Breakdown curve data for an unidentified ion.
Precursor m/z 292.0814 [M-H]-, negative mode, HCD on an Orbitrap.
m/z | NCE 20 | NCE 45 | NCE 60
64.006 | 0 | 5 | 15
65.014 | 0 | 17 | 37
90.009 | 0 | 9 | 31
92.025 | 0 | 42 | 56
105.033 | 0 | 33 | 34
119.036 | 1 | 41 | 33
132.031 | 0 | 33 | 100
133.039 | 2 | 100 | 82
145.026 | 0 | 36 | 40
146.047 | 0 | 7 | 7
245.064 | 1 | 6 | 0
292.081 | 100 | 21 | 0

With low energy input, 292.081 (C13H9F3N5-) is the prominent product ion; with high energy input, 132.031 (C5H2N5-) is.
Annotate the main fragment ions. 145.026 C7H4F3-; 133.039 C5H3N5-; 132.031 C5H2N5-; 119.036 C5H3N4-. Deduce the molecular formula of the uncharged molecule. C13H10F3N5. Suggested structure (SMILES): FC(F)(F)c1cccc(CNc2ncnc3[nH]ncc23)c1.
